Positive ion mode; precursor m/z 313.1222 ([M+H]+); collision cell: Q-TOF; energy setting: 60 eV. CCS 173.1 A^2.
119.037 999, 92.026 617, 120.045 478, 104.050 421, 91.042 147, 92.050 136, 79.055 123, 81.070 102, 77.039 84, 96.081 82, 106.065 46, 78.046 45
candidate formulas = C14H20N2O4S (+1.7 ppm), C15H16N6S (-2.5 ppm), C10H19F2N4O3P (-4.4 ppm); 51 CHNOPSFCl formulas within 10 ppm
formula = C14H20N2O4S
fragments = 120.045 C7H6NO+; 119.037 C7H5NO+; 104.050 C7H6N+; 92.050 C6H6N+; 92.026 C6H4O+; 91.042 C6H5N+; 81.070 C6H9+; 79.055 C6H7+
smiles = CS(=O)(=O)Nc1ccccc1C(=O)NC1CCC(O)CC1
name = N-(4-hydroxycyclohexyl)-2-methanesulfonamidobenzamide
